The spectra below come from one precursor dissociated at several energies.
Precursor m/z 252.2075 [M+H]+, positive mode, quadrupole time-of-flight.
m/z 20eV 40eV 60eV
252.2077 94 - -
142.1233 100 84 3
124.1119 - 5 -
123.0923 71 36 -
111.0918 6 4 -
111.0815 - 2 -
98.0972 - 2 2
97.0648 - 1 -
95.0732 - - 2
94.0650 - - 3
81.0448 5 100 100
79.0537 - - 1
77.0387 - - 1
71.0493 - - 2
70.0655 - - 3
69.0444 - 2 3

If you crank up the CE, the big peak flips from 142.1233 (C8H16NO+) to 81.0448 (C4H5N2+).
1. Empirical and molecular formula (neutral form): C14H25N3O
2. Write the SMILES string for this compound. CC(O)C1CCCN(Cc2nccn2C(C)C)C1
